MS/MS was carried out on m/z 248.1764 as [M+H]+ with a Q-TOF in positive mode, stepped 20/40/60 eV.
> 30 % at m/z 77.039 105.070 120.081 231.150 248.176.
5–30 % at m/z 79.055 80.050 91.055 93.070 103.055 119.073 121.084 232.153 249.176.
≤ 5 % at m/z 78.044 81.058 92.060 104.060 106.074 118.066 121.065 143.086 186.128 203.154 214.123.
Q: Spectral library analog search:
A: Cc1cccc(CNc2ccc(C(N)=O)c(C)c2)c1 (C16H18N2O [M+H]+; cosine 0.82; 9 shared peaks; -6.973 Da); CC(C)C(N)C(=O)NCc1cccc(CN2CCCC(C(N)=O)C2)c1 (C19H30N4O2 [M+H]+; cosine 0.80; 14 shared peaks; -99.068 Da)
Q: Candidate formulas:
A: C11H22FN3O2 (-1.9 ppm), C14H21N3O (+2.7 ppm), C12H26NO2P (-4.0 ppm), C7H18FN9 (+8.9 ppm); 5 CHNOPSFCl formulas within 10 ppm
Q: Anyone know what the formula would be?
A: C14H21N3O
Q: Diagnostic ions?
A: 91.055 = benzyl/tropylium; 77.039 = phenyl
Q: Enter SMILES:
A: NCc1cccc(CN2CCCC(C(N)=O)C2)c1
